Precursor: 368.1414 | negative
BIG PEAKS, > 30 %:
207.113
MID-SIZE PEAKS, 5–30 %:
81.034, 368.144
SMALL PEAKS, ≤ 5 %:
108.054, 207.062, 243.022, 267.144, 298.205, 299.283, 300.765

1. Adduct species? [M-H]-
2. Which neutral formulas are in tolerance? C20H20FN3O3 (-0.5 ppm), C14H26Cl2FN5O (-3.2 ppm), C10H24ClN9O2S (+6.7 ppm); 77 CHNOPSFCl formulas within 10 ppm
3. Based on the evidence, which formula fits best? C20H20FN3O3
4. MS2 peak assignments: 207.113 C11H15N2O2-; 81.034 C5H5O-
5. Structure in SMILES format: C1CC(NC(=O)c2ccoc2C)CCN1C(=O)c1c[nH]c2cc(F)ccc12
6. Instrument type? Bruker timsTOF Pro 2
7. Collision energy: 40 eV
8. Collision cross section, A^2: 201.7
